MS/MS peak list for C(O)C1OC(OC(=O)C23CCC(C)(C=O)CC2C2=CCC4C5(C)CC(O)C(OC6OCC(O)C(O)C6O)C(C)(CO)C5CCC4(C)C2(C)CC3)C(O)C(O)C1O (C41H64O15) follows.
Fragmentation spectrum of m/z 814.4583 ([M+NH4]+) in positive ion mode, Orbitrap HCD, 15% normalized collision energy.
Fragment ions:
<peaks>
180.0867; 0.25
187.1482; 0.50 "C14H19+"
421.3105; 0.39 "C29H41O2+"
449.3046; 0.39 "C30H41O3+"
467.3160; 0.88 "C30H43O4+"
485.3263; 1.00 "C30H45O5+"
503.3352; 0.19 "C30H47O6+"
647.3777; 0.28 "C36H55O10+"
</peaks>
